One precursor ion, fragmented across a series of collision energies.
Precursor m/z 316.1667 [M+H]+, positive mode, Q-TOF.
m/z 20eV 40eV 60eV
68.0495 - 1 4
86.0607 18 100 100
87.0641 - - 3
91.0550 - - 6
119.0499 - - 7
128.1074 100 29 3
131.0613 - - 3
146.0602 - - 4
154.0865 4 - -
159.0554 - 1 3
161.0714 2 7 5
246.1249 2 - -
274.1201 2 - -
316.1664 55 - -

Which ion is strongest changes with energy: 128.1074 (C7H14NO+) at the low end, 86.0607 (C4H8NO+) at the high end.
1. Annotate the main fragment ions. 128.1074 C7H14NO+, 86.0607 C4H8NO+
2. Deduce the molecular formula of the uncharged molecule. C17H21N3O3
3. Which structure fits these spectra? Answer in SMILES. CC(C)N1CCOC(c2nc(-c3ccc4c(c3)CCO4)no2)C1
4. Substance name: 2-[3-(2,3-dihydro-1-benzofuran-5-yl)-1,2,4-oxadiazol-5-yl]-4-(propan-2-yl)morpholine
